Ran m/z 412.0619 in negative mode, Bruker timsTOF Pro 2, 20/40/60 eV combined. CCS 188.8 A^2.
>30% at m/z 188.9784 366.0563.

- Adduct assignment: [M+HCOO]-
- Calc. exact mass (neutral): 367.0645
- Formulas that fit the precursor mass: C17H18ClNO4S (-2.2 ppm), C21H9F4NO (+4.6 ppm), C17H16Cl2FN3O (-4.8 ppm); 139 CHNOPSFCl formulas within 10 ppm
- Which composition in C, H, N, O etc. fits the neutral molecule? C17H18ClNO4S
- Key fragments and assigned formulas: 366.0563 C17H17ClNO4S-, 188.9784 C7H6ClO2S-
- Loss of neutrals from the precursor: CH2O2 (formic acid from the adduct) to 366.0563
- Compound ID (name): 2-chloro-5-methanesulfonyl-N-[2-(2-methoxyphenyl)ethyl]benzamide
- Output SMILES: COc1ccccc1CCNC(=O)c1cc(S(C)(=O)=O)ccc1Cl
